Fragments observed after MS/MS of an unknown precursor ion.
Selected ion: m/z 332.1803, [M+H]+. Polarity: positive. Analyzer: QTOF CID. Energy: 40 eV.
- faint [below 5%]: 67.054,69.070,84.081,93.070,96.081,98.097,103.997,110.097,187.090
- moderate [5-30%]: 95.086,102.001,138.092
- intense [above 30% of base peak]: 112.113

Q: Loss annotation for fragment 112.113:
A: C11H12N2OS
Q: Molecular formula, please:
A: C18H25N3OS
Q: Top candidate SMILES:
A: CC1CCN(CCSc2nnc(CC(C)c3ccccc3)o2)C1
